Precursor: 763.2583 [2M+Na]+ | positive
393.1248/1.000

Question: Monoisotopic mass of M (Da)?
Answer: 370.1351
Question: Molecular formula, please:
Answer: C20H22N2O3S
Question: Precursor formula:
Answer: C40H44N4NaO6S2+
Question: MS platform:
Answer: Bruker timsTOF Pro 2
Question: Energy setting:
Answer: 20/40/60 eV combined
Question: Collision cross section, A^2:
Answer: 262.7
